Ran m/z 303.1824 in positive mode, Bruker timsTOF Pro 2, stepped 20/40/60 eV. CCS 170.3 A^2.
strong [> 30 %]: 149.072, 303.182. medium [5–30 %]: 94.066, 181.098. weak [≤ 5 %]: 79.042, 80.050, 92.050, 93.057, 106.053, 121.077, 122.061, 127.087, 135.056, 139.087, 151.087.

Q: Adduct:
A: [M+H]+
Q: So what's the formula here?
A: C16H22N4O2
Q: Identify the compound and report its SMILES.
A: CN(C)c1ccc(C(=O)N2CCCC3(CNC(=O)C3)C2)cn1
